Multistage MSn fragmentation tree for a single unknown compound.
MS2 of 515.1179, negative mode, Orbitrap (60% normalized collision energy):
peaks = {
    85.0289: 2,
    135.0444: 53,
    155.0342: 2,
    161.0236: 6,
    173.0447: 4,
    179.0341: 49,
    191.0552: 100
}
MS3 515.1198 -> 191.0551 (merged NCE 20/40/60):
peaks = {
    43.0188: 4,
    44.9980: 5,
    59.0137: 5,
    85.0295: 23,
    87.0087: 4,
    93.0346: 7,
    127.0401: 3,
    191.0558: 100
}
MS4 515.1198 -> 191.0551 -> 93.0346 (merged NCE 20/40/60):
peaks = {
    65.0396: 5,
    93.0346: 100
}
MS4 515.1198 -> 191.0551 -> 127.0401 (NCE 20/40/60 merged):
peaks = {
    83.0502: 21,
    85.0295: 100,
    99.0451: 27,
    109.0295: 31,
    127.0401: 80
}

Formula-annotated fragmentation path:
C25H23O12- -(C18H12O6)-> C7H11O6- -(CH6O5)-> C6H5O-
C25H23O12- -(C18H12O6)-> C7H11O6- -(CH4O3)-> C6H7O3-
PRECURSOR_TYPE: [M-H]-
Give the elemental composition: C25H24O12
Structural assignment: O=C(C=Cc1ccc(O)c(O)c1)OC1CC(O)(C(=O)O)CC(OC(=O)C=Cc2ccc(O)c(O)c2)C1O
What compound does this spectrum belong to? Dicaffeoylquinic acid
